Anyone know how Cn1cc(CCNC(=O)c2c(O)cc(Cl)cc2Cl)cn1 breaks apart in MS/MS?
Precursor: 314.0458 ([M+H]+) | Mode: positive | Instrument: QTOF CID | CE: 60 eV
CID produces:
ABUNDANT (over 30%): 109.077 [C6H9N2+]; 132.961 [C5H3Cl2+]; 188.951 [C7H3Cl2O2+] | LESS ABUNDANT (5 to 30%): 82.066 | LOW ABUNDANCE (up to 5%): 80.051 [C5H6N+]; 81.055; 83.062 [C4H7N2+]; 92.051 [C6H6N+]; 96.069 [C5H8N2+]; 96.984 [C5H2Cl+]; 126.104 [C6H12N3+]
